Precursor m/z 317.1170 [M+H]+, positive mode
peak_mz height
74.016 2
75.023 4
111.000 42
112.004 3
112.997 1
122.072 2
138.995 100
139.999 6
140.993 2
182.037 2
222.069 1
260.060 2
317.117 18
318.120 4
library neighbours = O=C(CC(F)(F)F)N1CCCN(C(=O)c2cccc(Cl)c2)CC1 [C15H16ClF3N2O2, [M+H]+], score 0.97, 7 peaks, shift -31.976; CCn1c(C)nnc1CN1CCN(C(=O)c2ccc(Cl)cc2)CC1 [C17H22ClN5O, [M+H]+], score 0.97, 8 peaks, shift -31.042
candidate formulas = C8H19Cl2FN8 (+1.1 ppm), C16H17ClN4O (+2.0 ppm), C11H25O6PS (-3.9 ppm), C10H19ClF2N4O3 (-5.2 ppm), C11H23ClFN2O3P (-6.8 ppm); 61 CHNOPSFCl formulas within 10 ppm
formula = C16H17ClN4O
precursor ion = C16H18ClN4O+
smiles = CC1CN(C(=O)c2ccc(Cl)cc2)CCN1c1cnccn1
instrument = Bruker timsTOF Pro 2
collision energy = stepped 20/40/60 eV
ccs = 173.4
